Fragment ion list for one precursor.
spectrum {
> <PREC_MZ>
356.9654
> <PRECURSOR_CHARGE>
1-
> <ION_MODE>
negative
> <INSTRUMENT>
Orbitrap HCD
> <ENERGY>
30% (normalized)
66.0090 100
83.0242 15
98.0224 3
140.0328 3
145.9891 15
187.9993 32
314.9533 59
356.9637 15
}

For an [M-H]- ion, the uncharged species has mass 356.9654 + 1.0073 = 357.9727 Da.
Allowing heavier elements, C11H11BrN4O3S fits at -2.4 ppm (RDBE 8).
Diagnostic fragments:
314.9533 C9H8BrN4O2S-, loss of ketene (C2H2O)
187.9993 C4H4N4O3S-, loss of C7H6Br
145.9891 C2H2N4O2S-, loss of C9H8BrO
66.0090 C2N3-, loss of C9H10BrNO3S
Correct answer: CC(=O)Nc1n[nH]c(S(=O)(=O)Cc2ccc(Br)cc2)n1 with formula C11H11BrN4O3S
